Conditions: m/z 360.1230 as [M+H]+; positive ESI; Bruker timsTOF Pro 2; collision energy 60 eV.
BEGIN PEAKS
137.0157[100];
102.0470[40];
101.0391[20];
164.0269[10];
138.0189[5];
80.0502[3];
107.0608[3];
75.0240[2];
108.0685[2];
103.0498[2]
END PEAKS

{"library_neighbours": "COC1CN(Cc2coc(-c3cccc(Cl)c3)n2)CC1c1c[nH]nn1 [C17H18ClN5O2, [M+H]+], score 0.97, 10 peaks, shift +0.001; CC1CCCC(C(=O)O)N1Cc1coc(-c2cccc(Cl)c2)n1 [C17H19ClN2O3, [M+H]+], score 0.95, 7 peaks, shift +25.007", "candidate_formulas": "C17H18ClN5O2 (+2.3 ppm), C12H26NO7PS (-2.9 ppm), C17H23F2NOS2 (-8.9 ppm); 89 CHNOPSFCl formulas within 10 ppm", "formula": "C17H18ClN5O2", "groups": "methoxy, tertiary amine, benzene ring, pyrrolidine, aryl chloride", "smiles": "COC1CN(Cc2coc(-c3ccc(Cl)cc3)n2)CC1c1c[nH]nn1"}
